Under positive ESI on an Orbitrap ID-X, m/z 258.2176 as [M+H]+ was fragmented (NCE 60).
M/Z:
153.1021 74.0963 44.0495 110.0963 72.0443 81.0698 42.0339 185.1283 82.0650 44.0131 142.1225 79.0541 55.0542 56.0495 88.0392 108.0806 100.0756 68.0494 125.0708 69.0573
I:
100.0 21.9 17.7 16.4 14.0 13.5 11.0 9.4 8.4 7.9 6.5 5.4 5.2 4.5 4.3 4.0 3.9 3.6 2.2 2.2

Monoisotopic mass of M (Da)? 257.2103
Ion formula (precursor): C13H28N3O2+
Annotate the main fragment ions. 185.1283 C9H17N2O2+; 153.1021 C8H13N2O+; 110.0963 C7H12N+; 81.0698 C6H9+; 74.0963 C4H12N+; 72.0443 C3H6NO+; 44.0495 C2H6N+; 42.0339 C2H4N+
m/z 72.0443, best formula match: C3H6NO+
Which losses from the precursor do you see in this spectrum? C4H11N (diethylamine) to 185.1283
Formula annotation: C13H27N3O2
Count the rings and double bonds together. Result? 2
Substructures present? methoxy; secondary amine; urea; piperidine
Identify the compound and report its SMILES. CCN(CC)C(=O)NCC1(COC)CCNCC1
